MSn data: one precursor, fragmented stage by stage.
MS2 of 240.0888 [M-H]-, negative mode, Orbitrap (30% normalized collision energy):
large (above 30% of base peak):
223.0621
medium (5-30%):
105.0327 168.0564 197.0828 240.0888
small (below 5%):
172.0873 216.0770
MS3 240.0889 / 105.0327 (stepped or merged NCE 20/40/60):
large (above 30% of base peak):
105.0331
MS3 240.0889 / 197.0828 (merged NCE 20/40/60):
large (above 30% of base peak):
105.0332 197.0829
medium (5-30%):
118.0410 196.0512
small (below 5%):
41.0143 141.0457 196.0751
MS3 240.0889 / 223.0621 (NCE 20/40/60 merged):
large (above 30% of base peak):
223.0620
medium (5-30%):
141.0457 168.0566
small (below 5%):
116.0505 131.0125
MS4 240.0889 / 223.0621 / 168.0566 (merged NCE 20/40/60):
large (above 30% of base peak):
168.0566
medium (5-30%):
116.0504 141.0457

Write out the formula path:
C12H10N5O-, minus C7H7N2O gives C5H3N3-
C12H10N5O-, minus CHNO gives C11H9N4-
C12H10N5O-, minus H3N gives C12H7N4O-, minus C2HNO gives C10H6N3-
Formula	C12H11N5O
Smiles	c1(=O)nc(N)[nH]c2c(Cc3cccnc3)c[nH]c12
